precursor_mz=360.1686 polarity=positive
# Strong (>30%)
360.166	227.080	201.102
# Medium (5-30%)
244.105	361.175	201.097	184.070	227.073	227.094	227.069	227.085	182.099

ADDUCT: [M+Na]+
NEUTRAL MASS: 337.1790
FORMULA: C20H23N3O2
SMILES: CC(=O)Nc1cccc(C(C)NC(=O)NC2CCc3ccccc32)c1
INSTRUMENT: Bruker timsTOF Pro 2
COLLISION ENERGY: 40 eV
CCS: 179.9
